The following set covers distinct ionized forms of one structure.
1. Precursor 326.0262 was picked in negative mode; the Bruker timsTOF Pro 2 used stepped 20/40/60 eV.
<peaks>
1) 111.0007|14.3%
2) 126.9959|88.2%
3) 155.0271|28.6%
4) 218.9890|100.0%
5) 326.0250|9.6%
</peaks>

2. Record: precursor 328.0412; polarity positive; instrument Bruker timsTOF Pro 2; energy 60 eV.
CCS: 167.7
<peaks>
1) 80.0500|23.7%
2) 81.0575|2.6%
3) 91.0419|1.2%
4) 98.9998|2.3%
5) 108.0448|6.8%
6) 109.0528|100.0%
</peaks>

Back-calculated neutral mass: 327.0335 from 326.0262 as [M-H]-, 327.0339 from 328.0412 as [M+H]+.
Which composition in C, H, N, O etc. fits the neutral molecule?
C14H14ClNO4S
Exercise: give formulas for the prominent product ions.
from the [M+H]+ precursor, 109.0528 C6H7NO+; 108.0448 C6H6NO+; 80.0500 C5H6N+
Q: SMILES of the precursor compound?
CCOc1ccc(Cl)cc1S(=O)(=O)Nc1ccccc1O
